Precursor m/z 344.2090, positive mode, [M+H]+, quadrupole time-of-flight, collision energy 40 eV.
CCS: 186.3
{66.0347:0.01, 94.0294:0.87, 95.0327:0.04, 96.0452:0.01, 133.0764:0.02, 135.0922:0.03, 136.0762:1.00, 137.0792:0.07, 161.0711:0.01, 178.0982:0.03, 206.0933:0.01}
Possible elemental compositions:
C10H27ClFN9O (+1.8 ppm), C18H25N5O2 (+2.6 ppm), C12H30ClN5O4 (+9.0 ppm); 28 CHNOPSFCl formulas within 10 ppm
Predicted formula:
C18H25N5O2
Fragment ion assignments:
136.0762 C8H10NO+; 135.0922 C8H11N2+; 94.0294 C5H4NO+
Which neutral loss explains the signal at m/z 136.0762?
C10H16N4O
Top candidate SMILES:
CNC(=O)C1CN(C(=O)c2cccn2C(C)C)CC1c1cnn(C)c1
